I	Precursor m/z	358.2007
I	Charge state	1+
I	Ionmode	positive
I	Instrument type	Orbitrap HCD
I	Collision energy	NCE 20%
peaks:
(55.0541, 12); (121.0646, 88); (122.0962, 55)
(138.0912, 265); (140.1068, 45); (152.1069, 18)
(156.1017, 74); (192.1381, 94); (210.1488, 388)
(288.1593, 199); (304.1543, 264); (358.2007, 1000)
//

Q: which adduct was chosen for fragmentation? [M]+
Which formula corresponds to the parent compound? C21H28NO4+
Q: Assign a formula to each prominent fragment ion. 304.1543 C17H22NO4+; 210.1488 C12H20NO2+; 138.0912 C8H12NO+
Chemical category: Hydroxy acids and derivatives / Beta hydroxy acids and derivatives
Does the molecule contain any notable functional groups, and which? ester, alcohol, quaternary ammonium, benzene ring, piperidine, morpholine, pyrrolidine
Chemical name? cimetropium
Structure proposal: C[N+]1(CC2CC2)C2CC(OC(=O)C(CO)c3ccccc3)CC1C1OC12
